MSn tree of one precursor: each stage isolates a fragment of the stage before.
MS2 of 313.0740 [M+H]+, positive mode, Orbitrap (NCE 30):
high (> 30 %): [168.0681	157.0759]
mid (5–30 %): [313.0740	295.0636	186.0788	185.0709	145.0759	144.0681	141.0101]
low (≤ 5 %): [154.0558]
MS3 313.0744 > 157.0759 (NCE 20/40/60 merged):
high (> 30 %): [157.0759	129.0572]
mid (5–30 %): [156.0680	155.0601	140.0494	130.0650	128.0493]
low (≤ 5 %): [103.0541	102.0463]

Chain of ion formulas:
C17H14ClN2O2+ -(C7H5ClO2)-> C10H9N2+
- Candidate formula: C17H13ClN2O2
- Suggested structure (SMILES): c1cc(NC(=O)COc2ccc(Cl)cc2)c2ncccc2c1
